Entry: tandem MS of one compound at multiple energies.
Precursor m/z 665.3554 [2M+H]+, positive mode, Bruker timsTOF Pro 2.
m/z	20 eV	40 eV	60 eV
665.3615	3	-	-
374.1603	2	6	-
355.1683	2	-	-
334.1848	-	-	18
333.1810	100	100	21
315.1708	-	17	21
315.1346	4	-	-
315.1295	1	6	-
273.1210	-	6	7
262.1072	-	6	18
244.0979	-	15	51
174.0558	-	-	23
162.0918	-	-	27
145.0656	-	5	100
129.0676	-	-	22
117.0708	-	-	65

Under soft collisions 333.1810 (C18H25N2O4+) leads; under hard collisions 145.0656 (C10H9O+) leads.
FRAGMENTS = 333.1810 C18H25N2O4+, 315.1708 C18H23N2O3+, 262.1072 C14H16NO4+, 244.0979 C14H14NO3+, 162.0918 C10H12NO+, 145.0656 C10H9O+, 129.0676 C5H9N2O2+, 117.0708 C9H9+
FORMULA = C18H24N2O4
SMILES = OC(=O)C(CNC(=O)C1CC(=O)N(C(C)C)C1)Cc1ccccc1
NAME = 2-benzyl-3-{[5-oxo-1-(propan-2-yl)pyrrolidin-3-yl]formamido}propanoic acid
